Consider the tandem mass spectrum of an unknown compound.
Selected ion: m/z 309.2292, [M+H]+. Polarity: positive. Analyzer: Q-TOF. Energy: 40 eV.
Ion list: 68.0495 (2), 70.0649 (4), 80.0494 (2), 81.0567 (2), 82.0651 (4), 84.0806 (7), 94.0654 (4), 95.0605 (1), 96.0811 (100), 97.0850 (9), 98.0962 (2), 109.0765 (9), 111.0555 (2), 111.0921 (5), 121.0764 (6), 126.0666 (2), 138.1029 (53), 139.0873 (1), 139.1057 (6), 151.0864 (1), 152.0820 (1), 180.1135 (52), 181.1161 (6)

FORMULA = C16H28N4O2
SMILES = C1CC(NCC2(O)CCCCC2)CN(Cc2noc(C)n2)C1
